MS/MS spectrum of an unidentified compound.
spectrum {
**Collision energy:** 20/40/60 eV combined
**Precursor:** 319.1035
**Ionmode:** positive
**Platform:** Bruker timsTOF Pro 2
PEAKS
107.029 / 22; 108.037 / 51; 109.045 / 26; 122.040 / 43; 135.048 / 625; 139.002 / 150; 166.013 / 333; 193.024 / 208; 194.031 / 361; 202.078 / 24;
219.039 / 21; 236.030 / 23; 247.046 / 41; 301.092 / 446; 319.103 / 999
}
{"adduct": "[M+H]+", "formula": "C15H15FN4OS", "groups": "alcohol; aniline nitrogen; benzene ring; imidazole; aryl fluoride", "smiles": "OC(CNc1nn2cc(-c3ccc(F)cc3)nc2s1)C1CC1"}
